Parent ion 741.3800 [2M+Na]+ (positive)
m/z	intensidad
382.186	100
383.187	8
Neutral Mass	359.1957
Formula	C18H25N5O3
Precursor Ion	C36H50N10NaO6+
Instrument	Bruker timsTOF Pro 2
Collision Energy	20 eV
Ccs	269.5
